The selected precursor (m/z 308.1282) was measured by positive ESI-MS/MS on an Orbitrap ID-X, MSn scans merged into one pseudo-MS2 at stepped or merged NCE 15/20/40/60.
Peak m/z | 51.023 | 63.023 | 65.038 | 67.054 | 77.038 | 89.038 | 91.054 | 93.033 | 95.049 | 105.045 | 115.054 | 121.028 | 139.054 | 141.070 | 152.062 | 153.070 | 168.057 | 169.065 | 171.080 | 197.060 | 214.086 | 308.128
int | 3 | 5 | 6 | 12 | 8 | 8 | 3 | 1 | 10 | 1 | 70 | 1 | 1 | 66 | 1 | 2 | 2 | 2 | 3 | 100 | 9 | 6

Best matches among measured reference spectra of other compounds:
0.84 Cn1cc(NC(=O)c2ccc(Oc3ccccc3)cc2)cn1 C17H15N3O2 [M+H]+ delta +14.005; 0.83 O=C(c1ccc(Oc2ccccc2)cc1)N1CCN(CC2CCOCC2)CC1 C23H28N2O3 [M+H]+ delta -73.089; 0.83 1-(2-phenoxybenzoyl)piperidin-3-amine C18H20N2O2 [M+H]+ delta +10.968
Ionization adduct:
[M+H]+
Which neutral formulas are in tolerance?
C10H19FN5O3P (-0.1 ppm), C19H17NO3 (+0.3 ppm), C14H20F3NOS (-2.8 ppm), C16H18FNO4 (-3.5 ppm), C14H17F4NO2 (+4.5 ppm); 20 CHNOPSFCl formulas within 5 ppm
Give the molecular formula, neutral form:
C19H17NO3
Identify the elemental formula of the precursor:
C19H18NO3+
Compound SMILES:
O=C(NCCc1ccoc1)c1ccc(Oc2ccccc2)cc1
